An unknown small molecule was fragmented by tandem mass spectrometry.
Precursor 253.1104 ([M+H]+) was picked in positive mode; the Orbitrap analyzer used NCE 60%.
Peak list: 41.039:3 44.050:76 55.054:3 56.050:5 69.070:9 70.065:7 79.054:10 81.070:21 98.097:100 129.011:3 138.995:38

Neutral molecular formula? C13H17ClN2O
Any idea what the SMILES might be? O=C(NC1CCCNCC1)c1cccc(Cl)c1
Name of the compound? N-(Azepan-4-yl)-3-chlorobenzamide
